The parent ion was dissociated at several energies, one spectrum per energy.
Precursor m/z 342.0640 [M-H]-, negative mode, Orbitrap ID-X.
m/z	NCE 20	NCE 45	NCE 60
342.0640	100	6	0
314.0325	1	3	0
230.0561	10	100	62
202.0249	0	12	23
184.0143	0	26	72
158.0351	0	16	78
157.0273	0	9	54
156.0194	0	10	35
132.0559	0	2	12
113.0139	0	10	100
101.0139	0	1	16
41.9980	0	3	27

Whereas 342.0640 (C17H13ClN3O3-) is the most intense fragment under gentle conditions, 113.0139 (C7HN2-) prevails under harsh ones.
Fragments: 230.0561 C11H8N3O3-, 202.0249 C9H4N3O3-, 184.0143 C9H2N3O2-, 158.0351 C8H4N3O-, 157.0273 C8H3N3O-, 156.0194 C8H2N3O-, 132.0559 C7H6N3-, 113.0139 C7HN2-
Formula: C17H14ClN3O3
Smiles: CCOC(=O)c1cnn2ccc(NC(=O)c3ccccc3Cl)cc12
